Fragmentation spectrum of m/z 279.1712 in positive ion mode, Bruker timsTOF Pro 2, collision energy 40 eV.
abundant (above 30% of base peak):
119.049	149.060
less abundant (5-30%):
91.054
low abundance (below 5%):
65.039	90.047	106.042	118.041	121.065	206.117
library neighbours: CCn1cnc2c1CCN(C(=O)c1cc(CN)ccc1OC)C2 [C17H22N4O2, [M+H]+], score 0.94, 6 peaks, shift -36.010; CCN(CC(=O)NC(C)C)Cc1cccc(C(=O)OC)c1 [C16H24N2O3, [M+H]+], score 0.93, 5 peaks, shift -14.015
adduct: [M+H]+
formula: C15H22N2O3
precursor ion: C15H23N2O3+
fragments: 149.060 C9H9O2+; 119.049 C8H7O+; 91.054 C7H7+
diagnostic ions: 91.054 = benzyl/tropylium
smiles: CCNC(=O)CN(CC)Cc1cccc(C(=O)OC)c1
